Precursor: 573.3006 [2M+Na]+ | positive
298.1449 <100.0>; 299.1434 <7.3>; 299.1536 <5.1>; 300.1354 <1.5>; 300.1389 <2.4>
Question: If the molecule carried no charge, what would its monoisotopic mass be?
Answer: 275.1555
Question: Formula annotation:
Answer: C13H25NO3S
Question: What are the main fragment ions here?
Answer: 298.1449 C13H25NNaO3S+
Question: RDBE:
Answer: 2
Question: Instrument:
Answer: Bruker timsTOF Pro 2
Question: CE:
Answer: 20 eV
Question: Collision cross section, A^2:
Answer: 241.8
